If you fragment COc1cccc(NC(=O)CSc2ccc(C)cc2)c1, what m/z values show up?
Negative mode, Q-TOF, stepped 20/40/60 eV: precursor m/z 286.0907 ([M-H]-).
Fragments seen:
Major: 123.027 [C7H7S-] / 286.092 [C16H16NO2S-] / 137.043 [C8H9S-]
Moderate: 163.022 [C9H7OS-] / 122.061 [C7H8NO-] / 107.038 [C6H5NO-]
Minor: 153.037 [C8H9OS-] / 179.017 [C9H7O2S-] / 122.019 [C7H6S-] / 91.056 [C7H7-] / 212.108 / 139.022 / 138.014
Collision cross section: 174.1
